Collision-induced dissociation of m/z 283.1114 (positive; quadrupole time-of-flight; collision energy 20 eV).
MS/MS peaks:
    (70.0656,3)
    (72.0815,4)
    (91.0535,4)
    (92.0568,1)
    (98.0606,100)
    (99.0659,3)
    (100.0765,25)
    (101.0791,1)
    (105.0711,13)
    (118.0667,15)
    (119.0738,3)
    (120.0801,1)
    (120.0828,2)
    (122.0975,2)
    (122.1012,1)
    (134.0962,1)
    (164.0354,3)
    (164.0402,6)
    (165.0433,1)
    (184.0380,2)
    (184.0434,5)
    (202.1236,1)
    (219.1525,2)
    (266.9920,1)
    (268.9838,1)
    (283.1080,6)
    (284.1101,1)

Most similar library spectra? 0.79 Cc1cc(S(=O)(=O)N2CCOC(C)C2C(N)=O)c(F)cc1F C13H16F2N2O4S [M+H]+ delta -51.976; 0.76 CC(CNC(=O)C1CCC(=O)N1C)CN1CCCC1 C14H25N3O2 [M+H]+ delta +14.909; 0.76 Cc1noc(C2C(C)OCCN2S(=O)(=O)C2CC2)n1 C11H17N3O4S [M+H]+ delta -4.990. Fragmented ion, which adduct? [M+H-NH3]+. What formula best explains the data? C13H21N3O3S. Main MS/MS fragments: 164.0402 C8H8N2S+, 118.0667 C8H8N+, 105.0711 C8H9+, 100.0765 C5H10NO+, 98.0606 C5H8NO+. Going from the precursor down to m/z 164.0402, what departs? C5H11O3. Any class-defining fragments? 91.0535 = benzyl/tropylium. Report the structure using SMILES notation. CC1CN(S(=O)(=O)NCC(N)c2ccccc2)CCO1. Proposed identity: N-(2-amino-2-phenylethyl)-2-methylmorpholine-4-sulfonamide.
